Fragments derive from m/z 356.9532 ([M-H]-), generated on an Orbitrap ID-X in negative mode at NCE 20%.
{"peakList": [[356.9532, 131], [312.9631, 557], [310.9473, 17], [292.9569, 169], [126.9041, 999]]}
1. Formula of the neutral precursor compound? C12H8FIN2O2
2. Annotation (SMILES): O=C(O)c1ccncc1Nc1ccc(I)cc1F
